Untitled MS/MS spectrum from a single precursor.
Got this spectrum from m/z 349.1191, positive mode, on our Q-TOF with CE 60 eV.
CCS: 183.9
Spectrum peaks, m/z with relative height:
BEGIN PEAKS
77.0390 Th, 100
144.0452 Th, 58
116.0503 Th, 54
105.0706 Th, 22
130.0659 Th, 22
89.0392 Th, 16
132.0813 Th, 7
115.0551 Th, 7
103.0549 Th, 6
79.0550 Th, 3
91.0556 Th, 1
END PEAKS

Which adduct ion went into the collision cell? [M+H]+
Fragment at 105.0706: C8H9+
Telltale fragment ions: 77.0390 = phenyl
Give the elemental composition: C20H16N2O4
How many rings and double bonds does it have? 14
Structural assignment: O=C(O)C1Cc2ccccc2CN1C(=O)c1cc(-c2ccccc2)no1
